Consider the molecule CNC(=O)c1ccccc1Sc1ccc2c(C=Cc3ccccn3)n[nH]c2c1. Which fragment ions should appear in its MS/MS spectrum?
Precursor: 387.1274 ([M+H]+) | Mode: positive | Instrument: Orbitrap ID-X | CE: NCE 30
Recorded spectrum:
104.0490 [0.03] [C7H6N+]
105.0693 [0.04]
166.0318 [0.04] [C8H8NOS+]
221.0420 [0.03]
328.0793 [0.08]
356.0851 [1.00] [C21H14N3OS+]
387.1273 [0.05] [C22H19N4OS+]
